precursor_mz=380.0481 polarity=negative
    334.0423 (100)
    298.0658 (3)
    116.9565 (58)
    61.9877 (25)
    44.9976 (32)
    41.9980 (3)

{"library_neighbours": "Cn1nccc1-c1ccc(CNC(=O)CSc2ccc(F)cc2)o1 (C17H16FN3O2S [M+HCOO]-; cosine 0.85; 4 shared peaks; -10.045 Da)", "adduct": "[M+HCOO]-", "formula": "C15H14ClN3O2S", "precursor_ion": "C16H15ClN3O4S-", "instrument": "Orbitrap ID-X", "collision_energy": "NCE 20%"}
